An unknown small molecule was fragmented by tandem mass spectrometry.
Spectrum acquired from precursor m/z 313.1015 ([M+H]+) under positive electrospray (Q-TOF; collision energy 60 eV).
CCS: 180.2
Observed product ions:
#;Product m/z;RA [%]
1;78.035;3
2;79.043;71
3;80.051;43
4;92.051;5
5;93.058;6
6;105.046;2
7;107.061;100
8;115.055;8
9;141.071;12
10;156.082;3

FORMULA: C17H16N2O2S
SMILES: Cc1ccc2cc(S(=O)(=O)NCc3cccnc3)ccc2c1
